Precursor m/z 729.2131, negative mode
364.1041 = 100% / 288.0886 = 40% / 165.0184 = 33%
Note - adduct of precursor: [2M-H]-. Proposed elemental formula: C18H20FNO4S. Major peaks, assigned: 165.0184 C9H6FS-. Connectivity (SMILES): COCC1(C(=O)O)CCN(C(=O)c2sc3cc(F)ccc3c2C)CC1. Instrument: Bruker timsTOF Pro 2. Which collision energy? stepped 20/40/60 eV. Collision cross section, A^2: 273.0.
